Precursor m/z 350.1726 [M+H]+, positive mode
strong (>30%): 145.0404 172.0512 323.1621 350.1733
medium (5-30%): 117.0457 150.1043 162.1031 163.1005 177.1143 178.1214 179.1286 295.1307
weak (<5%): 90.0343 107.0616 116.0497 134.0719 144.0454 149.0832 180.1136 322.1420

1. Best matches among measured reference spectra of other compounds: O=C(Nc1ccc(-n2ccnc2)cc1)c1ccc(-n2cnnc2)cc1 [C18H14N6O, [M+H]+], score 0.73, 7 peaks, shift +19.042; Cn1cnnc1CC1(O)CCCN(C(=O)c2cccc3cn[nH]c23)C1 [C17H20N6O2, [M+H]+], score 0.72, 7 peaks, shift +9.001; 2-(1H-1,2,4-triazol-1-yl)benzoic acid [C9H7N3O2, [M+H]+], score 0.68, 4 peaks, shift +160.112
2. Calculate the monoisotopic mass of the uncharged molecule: 349.1651
3. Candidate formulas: C18H19N7O (+0.6 ppm), C15H20FN7O2 (-2.7 ppm), C9H25ClFN7O4 (+3.6 ppm), C13H27F3NO4P (+6.7 ppm), C14H25ClFN5O2 (-7.9 ppm); 51 CHNOPSFCl formulas within 10 ppm
4. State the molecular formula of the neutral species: C18H19N7O
5. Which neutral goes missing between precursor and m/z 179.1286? C9H5N3O
6. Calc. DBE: 13
7. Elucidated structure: CCNc1cc2c(nn1)CCN(C(=O)c1ccc(-n3cnnc3)cc1)C2
8. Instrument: Bruker timsTOF Pro 2
9. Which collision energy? 40 eV
10. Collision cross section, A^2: 198.3
